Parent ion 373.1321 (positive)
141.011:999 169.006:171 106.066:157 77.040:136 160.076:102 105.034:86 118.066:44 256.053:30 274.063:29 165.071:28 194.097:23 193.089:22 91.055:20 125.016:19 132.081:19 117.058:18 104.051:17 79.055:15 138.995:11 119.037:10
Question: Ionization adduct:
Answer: [M+H]+
Question: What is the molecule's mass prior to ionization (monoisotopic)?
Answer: 372.1241
Question: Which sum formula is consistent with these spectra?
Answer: C20H21ClN2O3
Question: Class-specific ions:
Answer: 105.034 = benzoyl; 91.055 = benzyl/tropylium; 77.040 = phenyl
Question: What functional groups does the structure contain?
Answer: carboxylic acid, lactam, tertiary amine, benzene ring, aryl chloride
Question: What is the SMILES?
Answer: CCN(Cc1ccc(C(=O)O)c(Cl)c1)C1CCN(c2ccccc2)C1=O
Question: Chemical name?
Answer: 2-chloro-4-{[ethyl(2-oxo-1-phenylpyrrolidin-3-yl)amino]methyl}benzoic acid
Question: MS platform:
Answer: Bruker timsTOF Pro 2
Question: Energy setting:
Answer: 60 eV
Question: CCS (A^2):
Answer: 193.4
